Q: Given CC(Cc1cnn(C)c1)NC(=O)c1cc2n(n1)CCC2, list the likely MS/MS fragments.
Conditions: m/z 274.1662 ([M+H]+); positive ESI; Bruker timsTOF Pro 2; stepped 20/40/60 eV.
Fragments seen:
274.1667|20; 152.0823|2; 135.0561|82; 123.0923|100; 96.0815|3; 95.0613|37; 83.0613|2; 82.0661|3; 81.0581|2; 80.0504|3; 77.0394|5
